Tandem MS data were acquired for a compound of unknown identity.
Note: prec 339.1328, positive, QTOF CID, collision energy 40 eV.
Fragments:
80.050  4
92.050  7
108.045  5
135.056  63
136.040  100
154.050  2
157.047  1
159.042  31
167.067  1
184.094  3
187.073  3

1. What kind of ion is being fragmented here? [M+H]+
2. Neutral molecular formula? C17H17F3N2O2
3. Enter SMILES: Cc1cc(=O)c(C(=O)NCC(C)c2cccc(C(F)(F)F)c2)c[nH]1
